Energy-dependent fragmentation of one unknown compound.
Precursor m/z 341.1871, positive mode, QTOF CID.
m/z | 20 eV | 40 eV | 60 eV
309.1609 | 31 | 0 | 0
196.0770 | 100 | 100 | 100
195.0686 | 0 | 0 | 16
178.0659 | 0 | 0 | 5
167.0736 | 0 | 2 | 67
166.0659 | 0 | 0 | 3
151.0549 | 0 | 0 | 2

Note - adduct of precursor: [M+H]+. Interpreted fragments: 309.1609 C19H21N2O2+; 196.0770 C13H10NO+; 195.0686 C13H9NO+; 167.0736 C12H9N+. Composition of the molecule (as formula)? C20H24N2O3. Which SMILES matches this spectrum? O=C(NCC1(OC)CCOCC1)c1ccccc1Nc1ccccc1. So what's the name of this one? N-[(4-methoxyoxan-4-yl)methyl]-2-(phenylamino)benzamide.
